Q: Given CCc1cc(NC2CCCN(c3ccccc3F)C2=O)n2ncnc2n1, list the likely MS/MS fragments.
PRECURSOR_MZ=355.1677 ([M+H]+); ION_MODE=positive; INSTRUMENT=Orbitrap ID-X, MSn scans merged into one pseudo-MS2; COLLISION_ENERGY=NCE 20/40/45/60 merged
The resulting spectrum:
strong (>30%): 122.0399 [C7H5FN+] 75.0228 [C6H3+] 164.0870 [C10H11FN+] 113.0396 123.0352
medium (5-30%): 134.0585 [C6H6N4+] 149.0820 [C7H9N4+] 95.0291 [C6H4F+] 216.1244 [C11H14N5+] 192.0818 [C11H11FNO+] 74.0150 124.0555 [C7H7FN+] 123.0663 132.0806 [C9H10N+] 355.1674 [C18H20FN6O+]
weak (<5%): 51.0229 [C4H3+]
